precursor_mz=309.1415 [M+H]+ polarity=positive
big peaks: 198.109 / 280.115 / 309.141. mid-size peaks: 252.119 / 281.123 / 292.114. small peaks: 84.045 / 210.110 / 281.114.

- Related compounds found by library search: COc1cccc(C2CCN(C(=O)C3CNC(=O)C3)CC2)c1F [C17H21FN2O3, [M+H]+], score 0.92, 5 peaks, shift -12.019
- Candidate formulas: C8H20ClF3N6O (+1.0 ppm), C11H16N8O3 (-1.0 ppm), C16H18F2N2O2 (+1.9 ppm), C16H21FN2OS (-5.3 ppm), C14H17F5N2 (+9.8 ppm); 33 CHNOPSFCl formulas within 10 ppm
- What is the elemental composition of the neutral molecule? C16H18F2N2O2
- Annotate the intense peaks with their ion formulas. 280.115 C15H16F2NO2+, 252.119 C14H16F2NO+, 198.109 C11H14F2N+
- Functional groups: amide, lactam, benzene ring, piperidine, aryl fluoride
- Annotation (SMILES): O=C1CC(C(=O)N2CCC(c3cccc(F)c3F)CC2)CN1
- Proper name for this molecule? 4-[4-(2,3-difluorophenyl)piperidine-1-carbonyl]pyrrolidin-2-one
- Instrument: Bruker timsTOF Pro 2
- Collision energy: 20 eV
- Collision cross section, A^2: 173.7
